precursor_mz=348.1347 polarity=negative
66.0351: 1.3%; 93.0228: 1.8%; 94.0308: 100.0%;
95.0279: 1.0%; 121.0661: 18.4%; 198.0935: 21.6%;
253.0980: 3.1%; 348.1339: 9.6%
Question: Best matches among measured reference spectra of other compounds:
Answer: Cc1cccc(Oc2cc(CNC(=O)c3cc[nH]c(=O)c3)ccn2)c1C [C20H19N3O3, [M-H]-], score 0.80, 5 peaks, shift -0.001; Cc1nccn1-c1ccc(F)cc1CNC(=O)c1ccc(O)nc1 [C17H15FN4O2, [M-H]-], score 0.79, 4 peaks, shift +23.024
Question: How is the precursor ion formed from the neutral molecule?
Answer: [M-H]-
Question: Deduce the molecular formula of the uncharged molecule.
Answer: C20H19N3O3
Question: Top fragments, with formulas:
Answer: 253.0980 C15H13N2O2-; 198.0935 C13H12NO-; 121.0661 C8H9O-; 94.0308 C5H4NO-
Question: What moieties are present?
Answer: amide, benzene ring, pyridine
Question: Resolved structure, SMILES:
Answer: c1cc(CNC(=O)c2cc[nH]c(=O)c2)cc(Oc2ccc(C)c(C)c2)n1
Question: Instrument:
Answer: Bruker timsTOF Pro 2
Question: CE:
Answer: 40 eV
Question: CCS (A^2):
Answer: 180.1
